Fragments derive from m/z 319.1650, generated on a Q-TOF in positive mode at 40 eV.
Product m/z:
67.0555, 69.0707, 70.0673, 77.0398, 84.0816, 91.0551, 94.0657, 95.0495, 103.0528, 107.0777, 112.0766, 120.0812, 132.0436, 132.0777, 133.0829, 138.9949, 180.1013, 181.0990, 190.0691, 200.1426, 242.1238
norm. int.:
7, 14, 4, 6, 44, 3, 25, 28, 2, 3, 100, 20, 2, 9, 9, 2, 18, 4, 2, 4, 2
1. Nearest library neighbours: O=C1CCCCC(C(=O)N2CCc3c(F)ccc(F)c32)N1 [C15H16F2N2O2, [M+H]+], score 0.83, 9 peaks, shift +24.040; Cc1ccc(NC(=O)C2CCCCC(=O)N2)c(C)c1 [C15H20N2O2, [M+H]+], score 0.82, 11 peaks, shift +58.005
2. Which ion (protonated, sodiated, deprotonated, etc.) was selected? [M+H]+
3. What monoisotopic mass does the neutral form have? 318.1580
4. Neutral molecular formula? C17H22N2O4
5. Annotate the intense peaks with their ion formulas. 112.0766 C6H10NO+, 95.0495 C6H7O+, 84.0816 C5H10N+
6. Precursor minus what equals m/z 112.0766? C11H13NO3
7. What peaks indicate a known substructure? 91.0551 = benzyl/tropylium, 77.0398 = phenyl
8. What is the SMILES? C(=O)(OC)C(C)c1ccc(NC(=O)C2CCCCC(=O)N2)cc1
